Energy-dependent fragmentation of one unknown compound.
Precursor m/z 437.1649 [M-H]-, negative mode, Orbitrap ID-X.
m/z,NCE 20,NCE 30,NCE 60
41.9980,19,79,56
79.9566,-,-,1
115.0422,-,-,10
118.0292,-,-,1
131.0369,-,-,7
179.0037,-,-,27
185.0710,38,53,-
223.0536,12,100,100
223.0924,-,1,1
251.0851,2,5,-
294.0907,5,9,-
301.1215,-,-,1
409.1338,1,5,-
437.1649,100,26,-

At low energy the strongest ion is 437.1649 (C23H25N4O3S-), but at high energy 223.0536 (C10H11N2O2S-) outgrows it.
1. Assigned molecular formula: C23H26N4O3S
2. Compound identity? 5-(DIMETHYLSULFAMOYL)-1-ETHYL-N-[2-(1H-INDOL-3-YL)ETHYL]-1H-INDOLE-2-CARBOXAMIDE
3. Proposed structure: CCn1c(C(=O)NCCc2c[nH]c3ccccc23)cc2cc(S(=O)(=O)N(C)C)ccc21
